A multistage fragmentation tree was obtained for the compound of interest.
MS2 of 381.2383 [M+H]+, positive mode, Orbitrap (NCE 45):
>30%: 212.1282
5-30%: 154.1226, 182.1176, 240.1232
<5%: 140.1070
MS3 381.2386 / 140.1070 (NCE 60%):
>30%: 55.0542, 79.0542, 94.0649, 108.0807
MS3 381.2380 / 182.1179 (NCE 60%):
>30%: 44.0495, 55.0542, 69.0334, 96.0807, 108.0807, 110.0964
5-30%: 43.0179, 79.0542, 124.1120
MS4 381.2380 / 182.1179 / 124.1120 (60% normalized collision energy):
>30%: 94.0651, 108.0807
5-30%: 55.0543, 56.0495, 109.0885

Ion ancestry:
C20H33N2O5+, minus C12H19NO4 gives C8H14NO+
C20H33N2O5+, minus C10H17NO3 gives C10H16NO2+, minus C2H2O2 gives C8H14N+
Formula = C20H32N2O5
Smiles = CC1(C)CN(C(=O)COCC(=O)N2CC(C)(C)C3COCC32)C2COCC21
